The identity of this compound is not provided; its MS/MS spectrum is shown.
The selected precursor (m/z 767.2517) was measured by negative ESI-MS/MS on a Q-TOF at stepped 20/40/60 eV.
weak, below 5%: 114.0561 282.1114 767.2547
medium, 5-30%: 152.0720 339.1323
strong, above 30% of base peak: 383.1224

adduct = [2M-H]-
neutral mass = 384.1297
precursor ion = C36H37F6N4O8-
fragments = 383.1224 C18H18F3N2O4-, 152.0720 C8H10NO2-
formula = C18H19F3N2O4
rdbe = 9
groups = carboxylic acid; amide; lactam; benzene ring; pyrrolidine; trifluoromethyl
name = 1-{1-methyl-5-oxo-2-[4-(trifluoromethyl)phenyl]pyrrolidine-3-carbonyl}pyrrolidine-3-carboxylic acid
smiles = CN1C(=O)CC(C(=O)N2CCC(C(=O)O)C2)C1c1ccc(C(F)(F)F)cc1
